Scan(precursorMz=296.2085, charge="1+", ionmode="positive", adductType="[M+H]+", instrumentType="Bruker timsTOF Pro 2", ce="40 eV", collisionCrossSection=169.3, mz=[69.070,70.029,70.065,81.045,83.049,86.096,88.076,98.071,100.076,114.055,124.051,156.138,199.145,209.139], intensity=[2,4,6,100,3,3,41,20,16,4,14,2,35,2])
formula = C14H25N5O2
rdbe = 5
groups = tertiary amine; urea; morpholine; pyrazole
smiles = CC(C)C(CNC(=O)NCc1cc[nH]n1)N1CCOCC1
name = 1-[3-methyl-2-(morpholin-4-yl)butyl]-3-[(1H-pyrazol-3-yl)methyl]urea
